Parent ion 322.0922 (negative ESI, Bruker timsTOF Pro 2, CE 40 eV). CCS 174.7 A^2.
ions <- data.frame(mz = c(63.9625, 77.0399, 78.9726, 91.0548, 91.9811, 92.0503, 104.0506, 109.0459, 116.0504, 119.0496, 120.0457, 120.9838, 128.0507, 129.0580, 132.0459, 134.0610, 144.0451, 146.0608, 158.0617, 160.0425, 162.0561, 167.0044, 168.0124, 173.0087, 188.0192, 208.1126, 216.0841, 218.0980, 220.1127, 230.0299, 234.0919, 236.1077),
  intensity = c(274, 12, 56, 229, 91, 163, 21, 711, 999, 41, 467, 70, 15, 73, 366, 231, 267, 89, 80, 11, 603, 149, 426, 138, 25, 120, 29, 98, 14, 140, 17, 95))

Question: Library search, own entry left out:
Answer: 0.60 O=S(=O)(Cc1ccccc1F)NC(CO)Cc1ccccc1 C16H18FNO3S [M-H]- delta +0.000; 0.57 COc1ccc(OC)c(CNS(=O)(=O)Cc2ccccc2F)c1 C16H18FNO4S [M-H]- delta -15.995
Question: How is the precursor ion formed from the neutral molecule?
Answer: [M-H]-
Question: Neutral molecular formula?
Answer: C16H18FNO3S
Question: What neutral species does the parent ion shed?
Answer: C7H8 (toluene) to 230.0299
Question: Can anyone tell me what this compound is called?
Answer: 1-(2-fluorophenyl)-N-(2-hydroxy-3-phenylpropyl)methanesulfonamide
Question: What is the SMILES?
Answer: O=S(=O)(Cc1ccccc1F)NCC(O)Cc1ccccc1
